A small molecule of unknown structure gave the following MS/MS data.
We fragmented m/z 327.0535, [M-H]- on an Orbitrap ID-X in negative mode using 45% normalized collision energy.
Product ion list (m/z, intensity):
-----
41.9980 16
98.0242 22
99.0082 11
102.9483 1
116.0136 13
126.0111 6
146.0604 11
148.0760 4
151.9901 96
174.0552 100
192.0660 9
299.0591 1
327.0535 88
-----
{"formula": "C17H13ClN2O3", "smiles": "O=C(Nc1ccc(Cl)cc1)c1ccc(N2C(=O)CCC2=O)cc1"}
